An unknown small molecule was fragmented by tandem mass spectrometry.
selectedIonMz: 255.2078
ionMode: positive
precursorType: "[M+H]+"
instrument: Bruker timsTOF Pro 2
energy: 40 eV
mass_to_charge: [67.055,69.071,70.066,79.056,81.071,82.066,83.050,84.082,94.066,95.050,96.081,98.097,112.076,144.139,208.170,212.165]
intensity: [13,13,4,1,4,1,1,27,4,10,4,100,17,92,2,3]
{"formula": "C14H26N2O2", "smiles": "CCOCC1CCCN(C(=O)C2CCCC2N)C1"}
